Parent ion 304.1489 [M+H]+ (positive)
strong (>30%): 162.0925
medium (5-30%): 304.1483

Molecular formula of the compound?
C16H21N3OS
Annotate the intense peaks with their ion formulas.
162.0925 C10H12NO+
SMILES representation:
CCc1nc(NC(=O)c2cc(C)n(C3CC3)c2C)sc1C
Chemical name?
1-cyclopropyl-N-(4-ethyl-5-methyl-1,3-thiazol-2-yl)-2,5-dimethyl-1H-pyrrole-3-carboxamide
Instrument:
Bruker timsTOF Pro 2
CE:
20 eV
Collision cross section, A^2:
177.1
